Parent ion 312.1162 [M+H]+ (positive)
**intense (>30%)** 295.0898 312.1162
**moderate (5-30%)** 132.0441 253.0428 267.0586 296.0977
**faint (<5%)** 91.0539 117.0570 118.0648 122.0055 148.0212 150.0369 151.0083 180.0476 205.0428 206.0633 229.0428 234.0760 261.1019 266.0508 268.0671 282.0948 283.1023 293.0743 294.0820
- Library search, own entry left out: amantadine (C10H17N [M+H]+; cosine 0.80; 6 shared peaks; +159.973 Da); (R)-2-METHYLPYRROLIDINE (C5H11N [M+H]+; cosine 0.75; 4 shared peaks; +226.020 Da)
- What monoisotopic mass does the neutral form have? 311.1092
- Possible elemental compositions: C17H17N3OS (-1.0 ppm), C14H15F2N3O3 (+2.5 ppm), C19H18ClNO (+4.0 ppm), C18H18NO2P (+4.5 ppm); 19 CHNOPSFCl formulas within 5 ppm
- Chemical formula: C17H17N3OS
- Anything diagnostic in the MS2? 91.0539 = benzyl/tropylium
- SMILES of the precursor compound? Nn1c(Cc2ccccc2)nc2sc3c(c2c1=O)CCCC3
- Which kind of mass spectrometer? Orbitrap ID-X
- CE: merged NCE 20/45/60
